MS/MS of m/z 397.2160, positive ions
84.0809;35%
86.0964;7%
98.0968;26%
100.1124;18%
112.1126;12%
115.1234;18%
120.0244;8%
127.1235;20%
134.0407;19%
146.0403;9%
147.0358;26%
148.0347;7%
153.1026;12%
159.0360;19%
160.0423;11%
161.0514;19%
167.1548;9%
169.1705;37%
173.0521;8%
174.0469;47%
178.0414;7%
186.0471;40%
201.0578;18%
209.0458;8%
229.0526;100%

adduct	[M+H]+
neutral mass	396.2074
candidate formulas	C19H30FN4O2P (-0.8 ppm), C23H28F4O (+2.8 ppm), C21H25FN6O (+3.4 ppm), C16H25F5N6 (+6.7 ppm), C16H28N8O2S (+7.9 ppm); 72 CHNOPSFCl formulas within 10 ppm
formula	C21H25FN6O
precursor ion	C21H26FN6O+
smiles	CC1CN(C(=O)Nc2ccn(-c3cccc(F)c3C#N)n2)CCN(C2CCC2)C1
name	N-[1-(2-cyano-3-fluorophenyl)-1H-pyrazol-3-yl]-4-cyclobutyl-6-methyl-1,4-diazepane-1-carboxamide
instrument	Bruker timsTOF Pro 2
collision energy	60 eV
ccs	188.2
